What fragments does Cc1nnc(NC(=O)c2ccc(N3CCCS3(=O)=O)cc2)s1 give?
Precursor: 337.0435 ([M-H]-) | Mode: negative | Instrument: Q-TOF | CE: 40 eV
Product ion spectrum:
dominant (above 30% of base peak):
172.0521, 245.0505
intermediate (5-30%):
264.0451
